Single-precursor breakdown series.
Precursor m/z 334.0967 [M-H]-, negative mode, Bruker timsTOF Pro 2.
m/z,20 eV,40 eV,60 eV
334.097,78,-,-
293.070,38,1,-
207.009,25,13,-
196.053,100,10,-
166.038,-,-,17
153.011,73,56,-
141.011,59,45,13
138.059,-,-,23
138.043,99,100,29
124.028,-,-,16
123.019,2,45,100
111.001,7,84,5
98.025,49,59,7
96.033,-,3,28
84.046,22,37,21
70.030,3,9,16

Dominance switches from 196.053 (C10H11ClNO-) to 123.019 (C5H3N2O2-) across the collision energy range.
Q: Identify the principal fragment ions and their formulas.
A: 293.070 C14H14ClN2O3-; 196.053 C10H11ClNO-; 153.011 C8H6ClO-; 141.011 C7H6ClO-; 123.019 C5H3N2O2-; 111.001 C6H4Cl-; 98.025 C4H4NO2-; 84.046 C4H6NO-
Q: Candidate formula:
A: C16H18ClN3O3
Q: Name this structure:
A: 2-(2-chlorophenyl)-N-(3,5-dimethyl-1,2-oxazol-4-yl)morpholine-4-carboxamide
Q: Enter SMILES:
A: Cc1noc(C)c1NC(=O)N1CCOC(c2ccccc2Cl)C1
